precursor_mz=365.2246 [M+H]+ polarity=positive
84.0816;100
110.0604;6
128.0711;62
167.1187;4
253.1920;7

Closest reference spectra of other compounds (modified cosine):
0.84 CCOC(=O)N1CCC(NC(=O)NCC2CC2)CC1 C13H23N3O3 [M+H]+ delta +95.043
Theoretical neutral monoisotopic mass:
364.2162
Give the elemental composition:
C20H29FN2O3
Assign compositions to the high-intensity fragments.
128.0711 C6H10NO2+, 110.0604 C6H8NO+, 84.0816 C5H10N+
Key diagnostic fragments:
84.0816 = tetrahydropyridinium (piperidine type)
Rings/DBs:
7
Report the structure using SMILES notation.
C1CN(C(=O)NCC(C)Oc2ccc(F)cc2)CCC1OC1CCCC1
Q: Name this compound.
4-(cyclopentyloxy)-N-[2-(4-fluorophenoxy)propyl]piperidine-1-carboxamide
MS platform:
Bruker timsTOF Pro 2
CE:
40 eV
Collision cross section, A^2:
196.6
